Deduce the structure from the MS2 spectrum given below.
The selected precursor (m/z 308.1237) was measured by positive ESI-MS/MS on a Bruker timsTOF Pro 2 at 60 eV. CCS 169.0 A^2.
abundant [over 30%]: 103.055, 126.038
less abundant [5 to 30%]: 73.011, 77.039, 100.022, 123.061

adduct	[M+H]+
formula	C15H18FN3OS
smiles	Cc1csc(C(C)NC(=O)NC(C)c2ccc(F)cc2)n1
